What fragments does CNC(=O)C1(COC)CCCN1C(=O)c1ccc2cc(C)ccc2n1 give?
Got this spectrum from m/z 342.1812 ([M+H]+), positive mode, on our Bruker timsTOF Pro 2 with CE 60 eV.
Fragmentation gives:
(142.066 100) (C10H8N+); (115.055 14); (116.052 6); (140.050 4) (C10H6N+); (160.077 3); (223.124 2) (C15H15N2+); (114.092 2) (C6H12NO+)
Ion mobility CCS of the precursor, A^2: 179.2
